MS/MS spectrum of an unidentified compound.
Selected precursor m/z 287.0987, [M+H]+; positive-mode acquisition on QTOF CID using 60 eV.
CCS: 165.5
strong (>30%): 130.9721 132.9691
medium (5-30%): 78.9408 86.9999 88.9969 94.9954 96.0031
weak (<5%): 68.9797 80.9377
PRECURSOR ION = C13H20ClN2OS+
FRAGMENTS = 130.9721 C5H4ClS+; 96.0031 C5H4S+; 94.9954 C5H3S+
FORMULA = C13H19ClN2OS
SMILES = N1(Cc2ccc(Cl)s2)CCC(C(=O)NCC)CC1
